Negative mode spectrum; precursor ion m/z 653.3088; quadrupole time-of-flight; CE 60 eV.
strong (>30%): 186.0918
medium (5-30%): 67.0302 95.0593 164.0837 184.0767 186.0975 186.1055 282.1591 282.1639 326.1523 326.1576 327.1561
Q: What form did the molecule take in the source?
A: [2M-H]-
Q: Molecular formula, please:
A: C18H21N3O3
Q: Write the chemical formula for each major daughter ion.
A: 326.1523 C18H20N3O3-; 282.1639 C17H20N3O-; 186.1055 C11H12N3-; 186.0918 C12H12NO-; 67.0302 C3H3N2-
Q: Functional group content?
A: carboxylic acid, amide, benzene ring, piperidine, pyrazole
Q: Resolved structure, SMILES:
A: CCn1nccc1C(=O)N1CCC(c2ccccc2C(=O)O)CC1
